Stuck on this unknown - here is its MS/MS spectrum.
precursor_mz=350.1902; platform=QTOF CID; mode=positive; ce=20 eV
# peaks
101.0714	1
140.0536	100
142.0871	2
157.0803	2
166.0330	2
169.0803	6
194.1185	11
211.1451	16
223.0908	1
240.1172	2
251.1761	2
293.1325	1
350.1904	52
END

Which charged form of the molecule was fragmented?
[M+H]+
MolecularFormula:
C18H27N3O2S
Which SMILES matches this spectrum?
Cc1cnc(C(C)(C)NC(=O)C2CN(C(=O)C3CCCCC3)C2)s1
